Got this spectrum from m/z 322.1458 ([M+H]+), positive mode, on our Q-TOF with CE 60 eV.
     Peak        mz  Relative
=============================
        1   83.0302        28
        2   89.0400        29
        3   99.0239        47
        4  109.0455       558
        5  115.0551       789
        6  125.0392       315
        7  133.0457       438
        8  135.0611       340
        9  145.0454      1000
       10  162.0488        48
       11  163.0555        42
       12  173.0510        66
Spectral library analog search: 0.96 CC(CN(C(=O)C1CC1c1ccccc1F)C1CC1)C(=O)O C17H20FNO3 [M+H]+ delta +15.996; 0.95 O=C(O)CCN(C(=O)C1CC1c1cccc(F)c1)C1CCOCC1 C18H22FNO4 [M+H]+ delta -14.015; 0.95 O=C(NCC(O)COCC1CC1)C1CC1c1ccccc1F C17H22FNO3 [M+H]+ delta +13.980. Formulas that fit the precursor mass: C17H20FNO4 (+2.8 ppm), C17H23NO3S (-4.2 ppm), C20H19NO3 (+6.3 ppm), C15H20ClN5O (+9.0 ppm); 34 CHNOPSFCl formulas within 10 ppm. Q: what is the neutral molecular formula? C17H20FNO4. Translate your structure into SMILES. O=C(O)CN(C(=O)C1CC1c1cccc(F)c1)C1CCOCC1.
